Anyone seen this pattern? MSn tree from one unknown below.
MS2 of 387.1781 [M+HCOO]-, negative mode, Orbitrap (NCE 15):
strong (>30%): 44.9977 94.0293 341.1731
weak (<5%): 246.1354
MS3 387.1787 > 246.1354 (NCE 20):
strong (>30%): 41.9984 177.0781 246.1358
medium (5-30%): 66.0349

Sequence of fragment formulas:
C18H23N6O4- -(C6H7NO3)-> C12H16N5O-
Formula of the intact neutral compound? C17H22N6O2. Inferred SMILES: Cc1nc2n(n1)CC(NC(=O)N1CCC(Oc3ccncc3)C1)CC2.
